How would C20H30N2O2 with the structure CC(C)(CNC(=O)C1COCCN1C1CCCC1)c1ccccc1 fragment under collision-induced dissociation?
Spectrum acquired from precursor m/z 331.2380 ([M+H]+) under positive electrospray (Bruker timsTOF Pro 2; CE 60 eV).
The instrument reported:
(86.0603,100), (91.0544,14), (154.1234,27)
